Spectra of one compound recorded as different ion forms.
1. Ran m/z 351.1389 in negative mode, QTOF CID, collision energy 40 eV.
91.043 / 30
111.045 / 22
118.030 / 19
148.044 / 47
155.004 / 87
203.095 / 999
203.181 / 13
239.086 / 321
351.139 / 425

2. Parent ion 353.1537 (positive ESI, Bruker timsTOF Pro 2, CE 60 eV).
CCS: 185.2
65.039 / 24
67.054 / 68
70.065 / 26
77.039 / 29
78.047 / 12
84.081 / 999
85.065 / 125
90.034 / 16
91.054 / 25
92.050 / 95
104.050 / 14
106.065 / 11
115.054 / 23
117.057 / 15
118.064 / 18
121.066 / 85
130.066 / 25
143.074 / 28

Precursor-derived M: 352.1462 from 351.1389 as [M-H]-, 352.1464 from 353.1537 as [M+H]+.
formula: C17H24N2O4S
fragments: from the [M-H]- precursor, 239.086 C11H15N2O2S-, 203.095 C12H13NO2-, 155.004 C6H5NO2S-, 148.044 C5H10NO2S-, 91.043 C6H5N-
name: N-[3-(piperidine-1-sulfonyl)phenyl]oxane-4-carboxamide
smiles: O=C(Nc1cccc(S(=O)(=O)N2CCCCC2)c1)C1CCOCC1
